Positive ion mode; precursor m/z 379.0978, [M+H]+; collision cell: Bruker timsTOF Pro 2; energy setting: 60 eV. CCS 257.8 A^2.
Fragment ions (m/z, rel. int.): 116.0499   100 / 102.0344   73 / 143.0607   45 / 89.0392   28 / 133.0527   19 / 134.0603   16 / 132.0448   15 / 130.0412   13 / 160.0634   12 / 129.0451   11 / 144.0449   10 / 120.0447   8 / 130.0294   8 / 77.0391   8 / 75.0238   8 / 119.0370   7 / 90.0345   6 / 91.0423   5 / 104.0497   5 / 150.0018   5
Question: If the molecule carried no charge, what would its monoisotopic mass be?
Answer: 378.0899
Question: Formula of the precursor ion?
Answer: C18H15N6O2S+
Question: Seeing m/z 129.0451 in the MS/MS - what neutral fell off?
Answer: C10H10N4O2S
Question: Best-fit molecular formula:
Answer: C18H14N6O2S
Question: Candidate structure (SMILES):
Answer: COc1cccc(-c2nsc(NC(=O)c3ccccc3-n3ccnn3)n2)c1
